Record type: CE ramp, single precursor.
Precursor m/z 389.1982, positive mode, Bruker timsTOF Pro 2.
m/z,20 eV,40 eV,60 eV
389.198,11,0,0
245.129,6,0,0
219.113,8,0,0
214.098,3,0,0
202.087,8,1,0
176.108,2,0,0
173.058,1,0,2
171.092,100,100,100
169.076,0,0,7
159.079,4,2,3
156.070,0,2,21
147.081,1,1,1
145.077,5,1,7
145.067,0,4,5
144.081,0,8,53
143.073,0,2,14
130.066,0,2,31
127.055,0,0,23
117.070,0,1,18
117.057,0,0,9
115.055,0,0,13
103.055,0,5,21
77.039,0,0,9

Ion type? [M+H]+. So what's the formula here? C23H24N4O2. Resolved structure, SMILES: CC(NC(=O)N1CC=C(c2ccc(O)cc2)CC1)c1ccc(-n2cccn2)cc1.
